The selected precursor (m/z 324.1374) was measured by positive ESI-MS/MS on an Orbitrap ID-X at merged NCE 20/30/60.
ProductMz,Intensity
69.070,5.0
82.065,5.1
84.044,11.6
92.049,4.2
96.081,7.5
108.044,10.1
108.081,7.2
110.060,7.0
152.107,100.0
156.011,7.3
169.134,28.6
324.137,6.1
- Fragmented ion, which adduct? [M+H]+
- Which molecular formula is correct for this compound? C15H21N3O3S
- Proposed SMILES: O=C(NS(=O)(=O)Cc1ccccn1)C1CC1C1CCNCC1
